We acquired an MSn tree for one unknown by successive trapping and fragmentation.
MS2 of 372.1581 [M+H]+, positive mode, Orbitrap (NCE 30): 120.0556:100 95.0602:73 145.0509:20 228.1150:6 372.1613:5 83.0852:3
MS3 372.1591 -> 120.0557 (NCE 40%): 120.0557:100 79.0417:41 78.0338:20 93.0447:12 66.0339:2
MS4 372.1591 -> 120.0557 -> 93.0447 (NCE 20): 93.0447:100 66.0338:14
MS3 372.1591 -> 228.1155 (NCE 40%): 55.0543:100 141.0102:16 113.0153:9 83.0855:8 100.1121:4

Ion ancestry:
C19H23ClN5O+ -(C13H17ClN2O)-> C6H6N3+ -(CHN)-> C5H5N2+
Q: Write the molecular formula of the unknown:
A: C19H22ClN5O
Q: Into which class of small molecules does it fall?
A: Benzenoids / Phenol ethers
Q: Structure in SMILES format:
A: N#CNC(=NCCCCCCOc1ccc(Cl)cc1)Nc1ccncc1
Q: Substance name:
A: 1-[6-(4-chlorophenoxy)hexyl]-2-cyano-3-pyridin-4-ylguanidine
